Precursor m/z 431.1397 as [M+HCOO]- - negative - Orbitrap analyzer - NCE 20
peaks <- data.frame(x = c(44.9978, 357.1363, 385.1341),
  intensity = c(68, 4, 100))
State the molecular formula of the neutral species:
C19H22N4O3S
Label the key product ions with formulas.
385.1341 C19H21N4O3S-
Which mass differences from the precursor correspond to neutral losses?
CH2O2 (formic acid from the adduct) to 385.1341
Substructures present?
amide; lactam; benzene ring; piperidine; thiazole
Give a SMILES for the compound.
c1ccc2c(c1)N(CC(=O)NC1CCN(c3nccs3)CC1)C(=O)C(C)O2
